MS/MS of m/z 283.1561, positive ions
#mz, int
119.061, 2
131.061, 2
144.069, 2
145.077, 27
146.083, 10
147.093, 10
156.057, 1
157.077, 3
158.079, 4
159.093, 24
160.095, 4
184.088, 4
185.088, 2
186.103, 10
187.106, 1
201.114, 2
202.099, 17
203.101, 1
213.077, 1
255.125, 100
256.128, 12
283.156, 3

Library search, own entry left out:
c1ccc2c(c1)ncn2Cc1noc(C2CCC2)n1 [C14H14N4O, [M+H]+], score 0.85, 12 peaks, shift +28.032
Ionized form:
[M+H]+
Assigned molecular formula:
C16H18N4O
Product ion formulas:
255.125 C14H15N4O+, 159.093 C10H11N2+, 157.077 C10H9N2+, 147.093 C9H11N2+, 145.077 C9H9N2+
Losses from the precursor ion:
C2H4 (ethylene) to 255.125
SMILES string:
CCc1nc2ccccc2n1Cc1noc(C2CCC2)n1
Instrument:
Bruker timsTOF Pro 2
CE:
40 eV
Collision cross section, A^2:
169.0
